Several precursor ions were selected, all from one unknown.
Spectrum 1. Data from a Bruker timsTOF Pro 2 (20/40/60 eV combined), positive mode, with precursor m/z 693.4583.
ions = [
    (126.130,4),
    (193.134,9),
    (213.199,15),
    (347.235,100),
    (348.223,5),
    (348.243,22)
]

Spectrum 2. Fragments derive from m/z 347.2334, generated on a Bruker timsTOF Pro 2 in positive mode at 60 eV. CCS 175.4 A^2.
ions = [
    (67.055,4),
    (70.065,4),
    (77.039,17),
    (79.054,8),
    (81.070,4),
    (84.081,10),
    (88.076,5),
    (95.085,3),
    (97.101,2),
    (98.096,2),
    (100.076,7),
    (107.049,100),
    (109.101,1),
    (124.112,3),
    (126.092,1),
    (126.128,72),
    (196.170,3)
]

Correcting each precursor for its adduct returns 346.2255 from 693.4583 as [2M+H]+; 346.2261 from 347.2334 as [M+H]+.
Elemental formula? C20H30N2O3. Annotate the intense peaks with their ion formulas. from the [2M+H]+ precursor, 347.235 C20H31N2O3+, 193.134 C11H17N2O+. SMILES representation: O=C(Cc1cccc(O)c1)N1CCC(CCCN2CCOCC2)CC1.
